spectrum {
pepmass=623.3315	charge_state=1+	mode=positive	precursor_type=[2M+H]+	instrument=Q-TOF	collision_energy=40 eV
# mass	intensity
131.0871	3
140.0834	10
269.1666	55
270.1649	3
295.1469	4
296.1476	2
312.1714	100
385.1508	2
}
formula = C18H21N3O2
fragments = 312.1714 C18H22N3O2+, 269.1666 C17H21N2O+, 140.0834 C6H10N3O+, 131.0871 C10H11+
rdbe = 10
smiles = Cn1cc(NC(=O)CC2CCCc3ccccc32)cc1C(N)=O
